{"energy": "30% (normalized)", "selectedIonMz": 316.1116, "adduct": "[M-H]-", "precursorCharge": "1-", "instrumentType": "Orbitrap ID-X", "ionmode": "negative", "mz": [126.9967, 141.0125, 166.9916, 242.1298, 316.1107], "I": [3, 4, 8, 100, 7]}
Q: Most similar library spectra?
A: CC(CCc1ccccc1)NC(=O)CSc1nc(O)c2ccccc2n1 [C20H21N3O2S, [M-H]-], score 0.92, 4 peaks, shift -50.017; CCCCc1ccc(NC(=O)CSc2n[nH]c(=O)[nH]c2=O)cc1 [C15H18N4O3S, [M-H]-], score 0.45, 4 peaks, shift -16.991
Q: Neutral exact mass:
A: 317.1198
Q: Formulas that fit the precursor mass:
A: C8H23N5O4S2 (-0.9 ppm), C11H19F4N3OS (+1.2 ppm), C18H20ClNO2 (+2.0 ppm), C16H19N3O2S (-2.9 ppm), C14H18F3N3S (+4.8 ppm); 25 CHNOPSFCl formulas within 5 ppm
Q: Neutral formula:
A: C16H19N3O2S
Q: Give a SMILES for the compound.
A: CC(C)(C)c1ccc(NC(=O)CSc2nccc(=O)[nH]2)cc1
